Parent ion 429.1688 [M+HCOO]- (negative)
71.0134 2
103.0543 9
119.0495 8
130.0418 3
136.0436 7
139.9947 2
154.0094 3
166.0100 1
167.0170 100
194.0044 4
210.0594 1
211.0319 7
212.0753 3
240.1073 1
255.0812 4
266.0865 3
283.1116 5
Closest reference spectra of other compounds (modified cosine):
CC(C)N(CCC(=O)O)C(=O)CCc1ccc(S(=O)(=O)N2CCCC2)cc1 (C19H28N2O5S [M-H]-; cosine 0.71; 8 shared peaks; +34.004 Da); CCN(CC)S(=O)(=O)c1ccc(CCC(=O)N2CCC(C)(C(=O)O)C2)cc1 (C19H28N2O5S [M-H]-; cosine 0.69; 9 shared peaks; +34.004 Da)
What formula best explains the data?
C18H28N2O5S
Note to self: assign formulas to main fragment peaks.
283.1116 C13H19N2O3S-; 194.0044 C9H6O3S-; 167.0170 C8H7O2S-; 136.0436 C4H10NO2S-; 103.0543 C8H7-
IHD?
6
Structural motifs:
amide; alcohol; sulfonamide; benzene ring
Inferred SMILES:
CCN(CC)S(=O)(=O)c1ccc(CCC(=O)NCC2(O)CCOC2)cc1
MS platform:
Bruker timsTOF Pro 2
Collision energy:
60 eV
CCS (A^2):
190.9
